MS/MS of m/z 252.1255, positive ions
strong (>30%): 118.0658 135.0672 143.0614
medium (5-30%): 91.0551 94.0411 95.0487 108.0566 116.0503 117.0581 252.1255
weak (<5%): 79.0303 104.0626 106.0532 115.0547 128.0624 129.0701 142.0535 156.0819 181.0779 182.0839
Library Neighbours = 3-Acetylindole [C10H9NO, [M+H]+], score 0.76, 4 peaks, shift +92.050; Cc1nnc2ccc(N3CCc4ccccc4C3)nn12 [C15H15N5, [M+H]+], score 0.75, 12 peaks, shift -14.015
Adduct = [M+H]+
Candidate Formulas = C13H18ClN3 (-2.8 ppm), C14H13N5 (+4.5 ppm), C10H19ClFN3O (-7.3 ppm), C13H17NO4 (+9.8 ppm); 11 CHNOPSFCl formulas within 10 ppm
Formula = C14H13N5
Groups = benzene ring
Smiles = c1(C)nc2ccc(N3Cc4ccccc4C3)nn2n1
Instrument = Bruker timsTOF Pro 2
Collision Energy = 40 eV
